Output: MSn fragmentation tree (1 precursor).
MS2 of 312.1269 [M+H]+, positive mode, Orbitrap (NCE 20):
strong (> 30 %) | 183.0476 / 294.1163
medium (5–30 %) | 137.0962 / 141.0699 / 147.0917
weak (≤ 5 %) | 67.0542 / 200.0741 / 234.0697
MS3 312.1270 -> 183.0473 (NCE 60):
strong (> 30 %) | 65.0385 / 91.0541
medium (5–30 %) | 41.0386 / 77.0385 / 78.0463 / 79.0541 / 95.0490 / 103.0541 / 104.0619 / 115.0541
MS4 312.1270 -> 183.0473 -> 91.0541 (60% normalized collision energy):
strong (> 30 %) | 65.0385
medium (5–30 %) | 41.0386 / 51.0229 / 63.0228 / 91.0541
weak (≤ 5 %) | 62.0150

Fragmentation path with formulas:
C15H22NO4S+ -(C6H11NO2)-> C9H11O2S+
- Anyone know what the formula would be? C15H21NO4S
- Give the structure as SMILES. CC(C)c1ccc(S(=O)(=O)NC2CCC(C(=O)O)C2)cc1
